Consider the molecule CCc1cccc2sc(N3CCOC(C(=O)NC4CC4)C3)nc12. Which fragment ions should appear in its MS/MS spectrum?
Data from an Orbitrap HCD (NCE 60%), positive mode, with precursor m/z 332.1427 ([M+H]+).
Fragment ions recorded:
Peak, M/Z, I
1, 136.087, 108
2, 148.087, 53
3, 149.094, 58
4, 164.053, 126
5, 190.134, 130
6, 191.064, 1000
7, 203.064, 148
8, 204.072, 74
9, 205.079, 300
10, 219.059, 514
11, 219.095, 90
12, 247.090, 943
